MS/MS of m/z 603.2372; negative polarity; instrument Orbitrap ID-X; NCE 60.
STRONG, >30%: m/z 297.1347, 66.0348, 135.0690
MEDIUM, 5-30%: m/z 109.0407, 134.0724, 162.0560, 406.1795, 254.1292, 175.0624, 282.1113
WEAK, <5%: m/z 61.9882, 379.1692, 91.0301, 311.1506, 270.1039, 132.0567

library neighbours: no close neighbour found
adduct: [M+HCOO]-
candidate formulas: C30H31FN6O4 (-0.2 ppm), C25H41Cl2N6O2P (-2.8 ppm), C20H38F4N2O11 (-3.9 ppm), C24H33F3N6O6 (-4.2 ppm), C25H45F2O5PS2 (-4.3 ppm); 231 CHNOPSFCl formulas within 5 ppm
formula: C30H31FN6O4
smiles: COc1c(C)cc(NC(=O)c2nn(Cc3ccc(F)cc3)c3c2CN(C(=O)c2ccc[nH]2)CC3(C)C(N)=O)cc1C
